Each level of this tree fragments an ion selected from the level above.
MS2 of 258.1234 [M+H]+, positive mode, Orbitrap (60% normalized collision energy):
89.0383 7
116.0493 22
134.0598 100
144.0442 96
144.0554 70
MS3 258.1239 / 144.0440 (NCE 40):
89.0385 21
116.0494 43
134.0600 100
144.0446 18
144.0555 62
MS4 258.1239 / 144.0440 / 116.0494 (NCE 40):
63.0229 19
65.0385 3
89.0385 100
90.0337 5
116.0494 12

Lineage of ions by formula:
C14H16N3O2+, minus C5H10N2O gives C9H6NO+, minus CO gives C8H6N+
- Molecular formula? C14H15N3O2
- SMILES: c1cc(C(=O)N2CCC(C(N)=O)C2)cc2cc[nH]c12
